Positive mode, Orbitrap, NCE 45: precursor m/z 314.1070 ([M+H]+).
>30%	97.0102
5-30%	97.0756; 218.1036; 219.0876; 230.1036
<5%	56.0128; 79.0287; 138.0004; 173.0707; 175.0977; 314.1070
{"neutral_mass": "313.0997", "precursor_ion": "C15H16N5OS+", "formula": "C15H15N5OS", "smiles": "Cc1cc(C)n(-c2ccc(C(=O)NCc3cccs3)nn2)n1"}
